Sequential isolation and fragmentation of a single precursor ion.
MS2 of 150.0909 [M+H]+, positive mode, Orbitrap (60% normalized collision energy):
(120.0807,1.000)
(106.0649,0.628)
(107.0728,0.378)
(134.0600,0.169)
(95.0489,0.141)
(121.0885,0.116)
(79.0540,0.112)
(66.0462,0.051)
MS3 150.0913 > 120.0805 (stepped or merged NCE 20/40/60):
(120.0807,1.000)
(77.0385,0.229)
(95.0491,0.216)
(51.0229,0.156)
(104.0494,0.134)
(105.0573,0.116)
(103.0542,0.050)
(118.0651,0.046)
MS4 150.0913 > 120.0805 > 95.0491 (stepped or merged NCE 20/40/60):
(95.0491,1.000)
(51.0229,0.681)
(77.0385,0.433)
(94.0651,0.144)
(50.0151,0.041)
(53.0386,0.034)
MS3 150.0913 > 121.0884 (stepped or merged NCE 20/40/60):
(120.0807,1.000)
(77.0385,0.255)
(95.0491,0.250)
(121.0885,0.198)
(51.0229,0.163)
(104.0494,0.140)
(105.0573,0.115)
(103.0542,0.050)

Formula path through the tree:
C9H12NO+ -(CH2O)-> C8H10N+
C9H12NO+ -(CHO)-> C8H11N+
{"formula": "C9H11NO", "name": "4-(DIMETHYLAMINO)BENZALDEHYDE", "smiles": "CN(C)c1ccc(C=O)cc1"}
